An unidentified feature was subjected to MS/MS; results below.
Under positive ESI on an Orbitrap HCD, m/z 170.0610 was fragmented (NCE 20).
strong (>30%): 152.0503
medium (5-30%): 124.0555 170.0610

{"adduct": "[M+H]+", "neutral_losses": "H2O (water) to 152.0503, CH2O2 (formic acid (or H2O + CO)) to 124.0555", "formula": "C8H8FNO2", "smiles": "CNc1ccc(F)cc1C(=O)O"}
